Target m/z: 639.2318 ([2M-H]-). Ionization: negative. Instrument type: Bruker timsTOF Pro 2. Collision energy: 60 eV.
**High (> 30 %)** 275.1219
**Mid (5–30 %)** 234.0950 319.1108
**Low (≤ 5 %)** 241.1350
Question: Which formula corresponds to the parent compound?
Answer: C16H20N2O3S
Question: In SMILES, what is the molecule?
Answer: O=C(O)c1csc(CNC(=O)C23CC4CC(CC(C4)C2)C3)n1
